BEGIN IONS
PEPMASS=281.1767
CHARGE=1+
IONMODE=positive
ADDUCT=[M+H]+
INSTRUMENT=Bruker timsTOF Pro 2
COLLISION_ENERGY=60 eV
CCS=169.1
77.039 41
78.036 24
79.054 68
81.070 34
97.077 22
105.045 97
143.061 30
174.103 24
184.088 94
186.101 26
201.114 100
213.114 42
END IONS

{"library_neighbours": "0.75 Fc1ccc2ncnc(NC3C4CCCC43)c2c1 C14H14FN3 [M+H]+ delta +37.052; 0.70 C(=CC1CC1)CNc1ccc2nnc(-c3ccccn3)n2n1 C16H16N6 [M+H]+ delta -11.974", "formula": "C17H20N4", "precursor_ion": "C17H21N4+", "groups": "pyridine, piperidine, pyrrolidine, pyrimidine", "smiles": "Cc1nc(-c2cccnc2)nc(N2CC3CCC2C3)c1C"}
